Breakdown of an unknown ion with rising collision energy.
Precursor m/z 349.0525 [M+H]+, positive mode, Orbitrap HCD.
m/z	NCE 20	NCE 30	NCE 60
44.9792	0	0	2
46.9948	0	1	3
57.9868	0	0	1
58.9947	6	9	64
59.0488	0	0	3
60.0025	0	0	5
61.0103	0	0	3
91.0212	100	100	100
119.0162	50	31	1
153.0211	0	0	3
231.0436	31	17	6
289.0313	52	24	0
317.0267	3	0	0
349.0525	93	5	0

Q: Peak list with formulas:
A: 289.0313 C13H10ClN4S+, 231.0436 C11H8ClN4+, 119.0162 C4H7O2S+, 91.0212 C3H7OS+, 58.9947 C2H3S+
Q: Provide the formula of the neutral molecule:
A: C15H13ClN4O2S
Q: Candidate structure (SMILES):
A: COC(=O)C(C)Sc1ccc2nnc(-c3ccc(Cl)cc3)n2n1
